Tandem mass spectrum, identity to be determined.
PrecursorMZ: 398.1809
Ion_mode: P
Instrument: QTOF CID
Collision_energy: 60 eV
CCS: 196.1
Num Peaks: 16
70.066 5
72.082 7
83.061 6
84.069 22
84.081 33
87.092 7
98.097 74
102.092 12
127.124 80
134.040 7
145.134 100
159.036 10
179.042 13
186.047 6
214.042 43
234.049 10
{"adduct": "[M+H]+", "neutral_mass": "397.1726", "precursor_ion": "C18H23F3N5O2+", "fragments": "145.134 C7H17N2O+, 127.124 C7H15N2+, 98.097 C6H12N+, 84.081 C5H10N+, 84.069 C4H8N2+", "formula": "C18H22F3N5O2", "rdbe": "9", "groups": "alcohol, tertiary amine, urea, benzene ring, piperazine, pyrazole, trifluoromethyl", "smiles": "c1ccccc1-n1ncc(NC(=O)N2CCN(CC(C)O)CC2)c1C(F)(F)F"}
